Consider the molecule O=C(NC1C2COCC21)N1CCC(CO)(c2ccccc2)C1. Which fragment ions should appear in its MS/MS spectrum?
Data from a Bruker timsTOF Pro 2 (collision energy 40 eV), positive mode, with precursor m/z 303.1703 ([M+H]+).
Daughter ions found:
91.0549 (100%) <C7H7+>, 115.0552 (12%) <C9H7+>, 117.0706 (7%) <C9H9+>, 127.0550 (5%) <C10H7+>, 128.0632 (38%) <C10H8+>
131.0864 (10%) <C10H11+>, 141.0712 (6%) <C11H9+>, 143.0866 (40%) <C11H11+>, 157.0656 (2%) <C11H9O+>, 158.0978 (18%) <C11H12N+>
CCS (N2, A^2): 175.9
